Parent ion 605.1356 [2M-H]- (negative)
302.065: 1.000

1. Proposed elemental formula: C13H12F3NO4
2. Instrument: Bruker timsTOF Pro 2
3. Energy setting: 20 eV
4. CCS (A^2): 219.4
